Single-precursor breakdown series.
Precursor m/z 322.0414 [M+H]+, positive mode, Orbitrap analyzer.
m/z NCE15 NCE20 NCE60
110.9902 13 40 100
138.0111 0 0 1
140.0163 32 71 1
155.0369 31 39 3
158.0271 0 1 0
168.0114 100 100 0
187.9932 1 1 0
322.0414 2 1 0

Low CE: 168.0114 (C7H6NO2S+) most intense. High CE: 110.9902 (C5H3OS+) most intense.
What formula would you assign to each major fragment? 168.0114 C7H6NO2S+, 155.0369 C7H8ClN2+, 140.0163 C6H6NOS+, 110.9902 C5H3OS+. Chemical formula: C14H12ClN3O2S. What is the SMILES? O=C(CNC(=O)c1cccs1)NN=Cc1cccc(Cl)c1. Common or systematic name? N-{2-[2-(3-chlorobenzylidene)hydrazino]-2-oxoethyl}-2-thiophenecarboxamide.
